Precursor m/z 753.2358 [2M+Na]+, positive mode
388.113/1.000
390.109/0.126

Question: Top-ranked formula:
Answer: C17H23N3O2S2
Question: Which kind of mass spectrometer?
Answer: Bruker timsTOF Pro 2
Question: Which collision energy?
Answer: 40 eV
Question: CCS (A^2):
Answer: 265.0
